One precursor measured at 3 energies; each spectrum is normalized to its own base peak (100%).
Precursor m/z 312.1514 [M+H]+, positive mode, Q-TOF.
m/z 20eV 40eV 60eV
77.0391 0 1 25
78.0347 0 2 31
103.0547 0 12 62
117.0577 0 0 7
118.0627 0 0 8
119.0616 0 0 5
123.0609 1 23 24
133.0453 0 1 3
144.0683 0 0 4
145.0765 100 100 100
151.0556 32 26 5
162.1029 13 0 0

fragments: 162.1029 C9H12N3+, 151.0556 C9H8FO+, 145.0765 C9H9N2+, 123.0609 C8H8F+, 103.0547 C8H7+, 77.0391 C6H5+
formula: C18H18FN3O
smiles: c1cccn2cc(C(C)NC3CCOc4ccc(F)cc43)nc12
